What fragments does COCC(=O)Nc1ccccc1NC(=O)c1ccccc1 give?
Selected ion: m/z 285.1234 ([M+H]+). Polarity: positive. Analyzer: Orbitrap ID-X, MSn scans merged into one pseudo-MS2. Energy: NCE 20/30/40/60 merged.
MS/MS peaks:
s (>30%)	105.0333 [C7H5O+],95.0490,51.0229
m (5-30%)	163.0866 [C9H11N2O+],131.0602 [C8H7N2+],77.0384 [C6H5+],225.1025 [C14H13N2O+]
w (<5%)	53.0385,207.0918 [C14H11N2+],104.0493 [C7H6N+],195.0917 [C13H11N2+]
